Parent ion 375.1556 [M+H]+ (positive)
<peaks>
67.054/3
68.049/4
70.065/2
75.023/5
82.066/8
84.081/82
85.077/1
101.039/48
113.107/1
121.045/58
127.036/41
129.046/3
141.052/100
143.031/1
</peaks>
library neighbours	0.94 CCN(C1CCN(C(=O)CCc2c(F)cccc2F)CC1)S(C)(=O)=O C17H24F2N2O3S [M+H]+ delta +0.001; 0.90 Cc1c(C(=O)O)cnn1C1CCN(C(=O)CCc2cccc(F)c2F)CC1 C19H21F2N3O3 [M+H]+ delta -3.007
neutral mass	374.1476
formula	C17H24F2N2O3S
fragments	141.052 C8H7F2+, 127.036 C7H5F2+, 101.039 C8H5+, 84.081 C5H10N+, 82.066 C5H8N+
smiles	CCS(=O)(=O)N(C)C1CCN(C(=O)CCc2c(F)cccc2F)CC1
instrument	Bruker timsTOF Pro 2
collision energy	60 eV
ccs	180.3
